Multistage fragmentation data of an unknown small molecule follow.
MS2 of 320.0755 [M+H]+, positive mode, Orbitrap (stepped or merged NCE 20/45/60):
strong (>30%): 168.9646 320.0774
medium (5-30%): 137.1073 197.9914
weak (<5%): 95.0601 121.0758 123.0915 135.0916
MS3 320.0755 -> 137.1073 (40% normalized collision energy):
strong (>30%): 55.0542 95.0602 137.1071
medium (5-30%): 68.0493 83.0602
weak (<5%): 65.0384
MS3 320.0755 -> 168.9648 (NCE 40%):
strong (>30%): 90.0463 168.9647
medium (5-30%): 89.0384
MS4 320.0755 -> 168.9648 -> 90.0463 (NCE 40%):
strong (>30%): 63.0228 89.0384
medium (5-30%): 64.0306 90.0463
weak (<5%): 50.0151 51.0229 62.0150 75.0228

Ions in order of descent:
C15H19BrN3+ -(C7H6BrN)-> C8H13N2+
C15H19BrN3+ -(C8H13N3)-> C7H6Br+ -(Br)-> C7H6+
- Anyone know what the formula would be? C15H18BrN3
- In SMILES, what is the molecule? Cc1cnn(CC2CN(Cc3cccc(Br)c3)C2)c1
- What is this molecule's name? 1-({1-[(3-bromophenyl)methyl]azetidin-3-yl}methyl)-4-methyl-1H-pyrazole
